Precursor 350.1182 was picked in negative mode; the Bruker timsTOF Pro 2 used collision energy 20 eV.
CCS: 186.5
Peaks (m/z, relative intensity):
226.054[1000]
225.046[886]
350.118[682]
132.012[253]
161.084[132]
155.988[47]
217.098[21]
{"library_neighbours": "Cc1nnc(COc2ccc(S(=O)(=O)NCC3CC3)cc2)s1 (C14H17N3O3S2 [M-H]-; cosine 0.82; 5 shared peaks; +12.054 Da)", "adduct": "[M-H]-", "formula": "C16H21N3O4S", "fragments": "226.054 C10H12NO3S-, 132.012 C4H6NO2S-", "smiles": "CC(C)c1nnc(COc2ccc(S(=O)(=O)NCC3CC3)cc2)o1"}
